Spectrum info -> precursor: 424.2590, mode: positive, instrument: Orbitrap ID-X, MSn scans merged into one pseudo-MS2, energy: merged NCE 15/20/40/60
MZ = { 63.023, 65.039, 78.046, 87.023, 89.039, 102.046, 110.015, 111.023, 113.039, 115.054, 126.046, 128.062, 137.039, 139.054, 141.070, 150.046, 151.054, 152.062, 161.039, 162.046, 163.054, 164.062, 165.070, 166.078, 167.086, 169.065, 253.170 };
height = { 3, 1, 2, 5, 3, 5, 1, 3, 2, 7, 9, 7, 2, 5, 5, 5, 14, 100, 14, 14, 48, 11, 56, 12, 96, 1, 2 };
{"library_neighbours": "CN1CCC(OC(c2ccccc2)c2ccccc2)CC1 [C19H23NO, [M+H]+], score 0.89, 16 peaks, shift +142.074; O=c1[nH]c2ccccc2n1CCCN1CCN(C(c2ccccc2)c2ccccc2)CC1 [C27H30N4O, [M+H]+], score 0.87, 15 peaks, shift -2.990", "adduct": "[M+H]+", "neutral_mass": "423.2522", "candidate_formulas": "C25H33N3O3 (-1.1 ppm), C12H32F3N9O4 (-2.9 ppm), C22H40ClF2NS (-4.9 ppm); 28 CHNOPSFCl formulas within 5 ppm", "formula": "C25H33N3O3", "smiles": "CCC(C)C(NC(=O)N1CCN(C(c2ccccc2)c2ccccc2)CC1)C(=O)OC"}
